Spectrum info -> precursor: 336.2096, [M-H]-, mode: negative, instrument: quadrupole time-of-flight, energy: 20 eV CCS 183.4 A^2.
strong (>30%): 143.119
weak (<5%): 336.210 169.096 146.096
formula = C18H28FN3O2
precursor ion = C18H27FN3O2-
fragments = 143.119 C7H15N2O-
name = N-tert-butyl-2-({[2-(2-fluorophenyl)-2-methylpropyl]carbamoyl}(methyl)amino)acetamide
smiles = CN(CC(=O)NC(C)(C)C)C(=O)NCC(C)(C)c1ccccc1F
